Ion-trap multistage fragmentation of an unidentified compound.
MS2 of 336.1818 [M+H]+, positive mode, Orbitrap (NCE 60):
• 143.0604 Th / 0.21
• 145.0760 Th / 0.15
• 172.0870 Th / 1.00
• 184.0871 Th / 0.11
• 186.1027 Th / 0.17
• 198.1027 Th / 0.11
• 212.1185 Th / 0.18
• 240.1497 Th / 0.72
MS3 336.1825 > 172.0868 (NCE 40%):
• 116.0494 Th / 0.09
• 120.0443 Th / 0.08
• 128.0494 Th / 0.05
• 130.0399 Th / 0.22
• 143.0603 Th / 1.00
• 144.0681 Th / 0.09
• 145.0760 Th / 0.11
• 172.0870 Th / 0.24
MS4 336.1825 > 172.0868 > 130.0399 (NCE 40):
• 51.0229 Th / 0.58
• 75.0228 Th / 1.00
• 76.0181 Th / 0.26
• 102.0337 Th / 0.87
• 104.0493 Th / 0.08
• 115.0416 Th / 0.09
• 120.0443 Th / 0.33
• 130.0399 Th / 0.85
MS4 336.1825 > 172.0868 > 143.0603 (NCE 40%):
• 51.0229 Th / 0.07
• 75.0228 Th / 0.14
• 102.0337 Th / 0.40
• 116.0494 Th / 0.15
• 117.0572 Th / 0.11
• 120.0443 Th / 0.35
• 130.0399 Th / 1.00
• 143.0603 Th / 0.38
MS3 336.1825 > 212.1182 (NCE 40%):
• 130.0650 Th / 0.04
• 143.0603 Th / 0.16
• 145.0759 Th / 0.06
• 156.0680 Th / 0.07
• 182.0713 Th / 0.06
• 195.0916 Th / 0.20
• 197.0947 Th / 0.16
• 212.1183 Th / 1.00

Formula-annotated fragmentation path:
C19H22N5O+ -(C9H12N2O)-> C10H10N3+ -(C3H6)-> C7H4N3+
C19H22N5O+ -(C9H12N2O)-> C10H10N3+ -(CH3N)-> C9H7N2+
C19H22N5O+ -(C6H8N2O)-> C13H14N3+
Elemental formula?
C19H21N5O
What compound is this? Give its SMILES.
Cc1nnc(N2CCC(COc3cnccn3)CC2)c2ccccc12
